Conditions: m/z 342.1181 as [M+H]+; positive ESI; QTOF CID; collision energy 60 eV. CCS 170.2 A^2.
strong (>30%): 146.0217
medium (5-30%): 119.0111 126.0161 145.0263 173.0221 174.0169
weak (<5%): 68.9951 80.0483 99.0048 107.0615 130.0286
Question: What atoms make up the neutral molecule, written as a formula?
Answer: C14H14F3N5O2
Question: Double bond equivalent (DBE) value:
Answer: 9
Question: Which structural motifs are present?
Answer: amide, methoxy, pyridine, pyrrolidine, trifluoromethyl
Question: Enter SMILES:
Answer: COC1CN(C(=O)c2ccncc2C(F)(F)F)CC1c1c[nH]nn1
